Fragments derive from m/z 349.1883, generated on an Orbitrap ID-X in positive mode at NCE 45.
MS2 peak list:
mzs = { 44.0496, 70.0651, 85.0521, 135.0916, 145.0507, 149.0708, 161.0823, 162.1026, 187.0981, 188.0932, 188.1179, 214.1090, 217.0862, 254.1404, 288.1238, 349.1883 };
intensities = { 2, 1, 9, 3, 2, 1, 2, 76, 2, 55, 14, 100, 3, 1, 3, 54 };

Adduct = [M+H]+
Formula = C18H20N8
Smiles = c1cn(-c2cc(N3CCN(c4cc(C5CC5)ncn4)CC3)ncn2)cn1
